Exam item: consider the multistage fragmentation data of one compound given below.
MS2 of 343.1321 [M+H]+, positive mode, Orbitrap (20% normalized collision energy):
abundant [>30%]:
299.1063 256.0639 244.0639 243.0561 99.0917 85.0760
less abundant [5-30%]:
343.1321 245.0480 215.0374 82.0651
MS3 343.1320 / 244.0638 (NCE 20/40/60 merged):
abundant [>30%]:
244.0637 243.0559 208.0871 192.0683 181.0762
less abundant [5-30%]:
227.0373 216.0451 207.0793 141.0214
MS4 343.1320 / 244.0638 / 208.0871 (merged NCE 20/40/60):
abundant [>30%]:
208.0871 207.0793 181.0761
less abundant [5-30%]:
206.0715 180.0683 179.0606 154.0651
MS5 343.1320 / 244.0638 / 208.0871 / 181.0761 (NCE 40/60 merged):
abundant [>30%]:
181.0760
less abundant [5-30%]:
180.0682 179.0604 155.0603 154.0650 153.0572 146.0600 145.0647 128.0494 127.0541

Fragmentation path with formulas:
C18H20ClN4O+, minus C5H9NO gives C13H11ClN3+, minus ClH gives C13H10N3+, minus CHN gives C12H9N2+
Neutral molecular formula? C18H19ClN4O
Proposed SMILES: c12ccc(Cl)cc1N=C(N1CC[N+](C)([O-])CC1)c1ccccc1N2
Exam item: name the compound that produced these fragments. Clozapine N-oxide
